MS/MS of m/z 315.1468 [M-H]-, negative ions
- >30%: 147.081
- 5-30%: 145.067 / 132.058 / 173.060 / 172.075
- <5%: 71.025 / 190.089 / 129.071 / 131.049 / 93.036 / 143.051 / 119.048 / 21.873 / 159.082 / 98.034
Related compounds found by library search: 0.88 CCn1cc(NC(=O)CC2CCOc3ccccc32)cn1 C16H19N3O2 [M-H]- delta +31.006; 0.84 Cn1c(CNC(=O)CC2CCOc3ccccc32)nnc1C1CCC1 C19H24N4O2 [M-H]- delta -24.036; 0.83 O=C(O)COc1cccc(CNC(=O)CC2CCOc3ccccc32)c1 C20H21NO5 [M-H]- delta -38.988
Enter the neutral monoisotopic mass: 316.1535
Based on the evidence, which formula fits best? C16H20N4O3
Groups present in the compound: amide; benzene ring
What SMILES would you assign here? CN(C)c1noc(CNC(=O)CC2CCOc3ccccc32)n1
Which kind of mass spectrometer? Bruker timsTOF Pro 2
CE: 40 eV
Collision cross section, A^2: 182.5
